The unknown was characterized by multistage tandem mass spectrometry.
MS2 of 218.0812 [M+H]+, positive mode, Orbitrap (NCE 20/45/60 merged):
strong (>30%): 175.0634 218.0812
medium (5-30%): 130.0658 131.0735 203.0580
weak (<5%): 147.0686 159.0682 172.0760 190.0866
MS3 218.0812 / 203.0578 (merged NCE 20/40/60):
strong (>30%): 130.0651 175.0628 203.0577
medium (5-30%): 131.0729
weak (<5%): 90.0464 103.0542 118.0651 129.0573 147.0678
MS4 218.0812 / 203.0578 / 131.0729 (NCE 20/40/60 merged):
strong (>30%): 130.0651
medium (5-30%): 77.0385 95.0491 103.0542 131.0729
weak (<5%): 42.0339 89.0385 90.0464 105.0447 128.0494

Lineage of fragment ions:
C12H12NO3+, minus CH3 gives C11H9NO3+, minus C2O3 gives C9H9N+
Provide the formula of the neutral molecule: C12H11NO3. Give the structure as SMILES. COc1ccc2nc(C)cc(C(=O)O)c2c1. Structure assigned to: 6-methoxy-2-methylquinoline-4-carboxylic acid.
